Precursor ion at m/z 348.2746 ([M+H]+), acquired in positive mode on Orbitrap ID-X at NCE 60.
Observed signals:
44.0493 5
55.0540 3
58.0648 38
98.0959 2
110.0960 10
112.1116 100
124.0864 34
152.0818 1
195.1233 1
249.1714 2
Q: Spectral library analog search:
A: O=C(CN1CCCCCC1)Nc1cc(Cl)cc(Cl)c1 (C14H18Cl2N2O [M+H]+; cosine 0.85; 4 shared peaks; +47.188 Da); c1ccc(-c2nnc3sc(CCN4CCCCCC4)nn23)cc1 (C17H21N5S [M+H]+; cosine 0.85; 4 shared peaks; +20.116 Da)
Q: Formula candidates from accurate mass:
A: C18H37NO5 (+0.4 ppm), C19H41NS2 (-2.1 ppm), C19H33N5O (-3.4 ppm), C19H38FNOS (+4.3 ppm)
Q: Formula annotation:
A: C19H33N5O
Q: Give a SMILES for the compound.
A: Cc1cc(NC(=O)CN2CCCC(CN3CCCCCC3)C2)n(C)n1
Q: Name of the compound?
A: 2-{3-[(azepan-1-yl)methyl]piperidin-1-yl}-N-(1,3-dimethyl-1H-pyrazol-5-yl)acetamide
